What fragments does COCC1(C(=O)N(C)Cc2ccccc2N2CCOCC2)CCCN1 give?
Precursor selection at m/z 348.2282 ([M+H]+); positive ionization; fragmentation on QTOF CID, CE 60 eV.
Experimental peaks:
peak_mz | rel_int
148.113 | 525
146.097 | 464
131.074 | 348
120.081 | 441
118.065 | 999
114.092 | 426
91.054 | 485
82.065 | 394
CCS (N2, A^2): 180.7
